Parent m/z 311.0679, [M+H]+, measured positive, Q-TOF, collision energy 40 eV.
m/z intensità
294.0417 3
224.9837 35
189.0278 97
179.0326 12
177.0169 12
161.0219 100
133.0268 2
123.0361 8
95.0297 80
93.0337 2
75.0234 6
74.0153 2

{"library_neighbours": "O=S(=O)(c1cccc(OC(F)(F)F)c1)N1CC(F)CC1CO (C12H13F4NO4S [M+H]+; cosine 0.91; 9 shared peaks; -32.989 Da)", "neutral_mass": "310.0599", "formula": "C11H13F3N2O3S", "fragments": "224.9837 C7H4F3O3S+; 161.0219 C7H4F3O+; 75.0234 C6H3+", "smiles": "NC1CCN(S(=O)(=O)c2ccc(OC(F)(F)F)cc2)C1"}
